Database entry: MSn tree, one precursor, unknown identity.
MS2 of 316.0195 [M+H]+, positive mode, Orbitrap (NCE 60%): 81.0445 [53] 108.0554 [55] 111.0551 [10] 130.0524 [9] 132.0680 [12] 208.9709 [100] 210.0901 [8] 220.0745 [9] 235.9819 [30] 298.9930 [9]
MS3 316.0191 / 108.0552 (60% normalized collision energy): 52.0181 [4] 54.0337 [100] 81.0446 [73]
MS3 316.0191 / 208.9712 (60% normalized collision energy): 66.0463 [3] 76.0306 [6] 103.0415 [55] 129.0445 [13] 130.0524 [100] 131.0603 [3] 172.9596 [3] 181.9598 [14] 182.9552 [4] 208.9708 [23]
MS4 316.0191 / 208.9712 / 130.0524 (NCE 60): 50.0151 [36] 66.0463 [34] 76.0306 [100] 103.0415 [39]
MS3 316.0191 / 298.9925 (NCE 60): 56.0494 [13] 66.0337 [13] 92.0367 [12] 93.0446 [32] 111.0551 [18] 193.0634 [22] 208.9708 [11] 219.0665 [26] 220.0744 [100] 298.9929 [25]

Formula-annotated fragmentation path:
C13H11BrN5+, minus C8H5BrN2 gives C5H6N3+
C13H11BrN5+, minus C5H5N3 gives C8H6BrN2+, minus Br gives C8H6N2+
C13H11BrN5+, minus H3N gives C13H8BrN4+
Question: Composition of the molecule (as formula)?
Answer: C13H10BrN5
Question: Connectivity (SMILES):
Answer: Brc1ccc2ncnc(NCc3ncccn3)c2c1
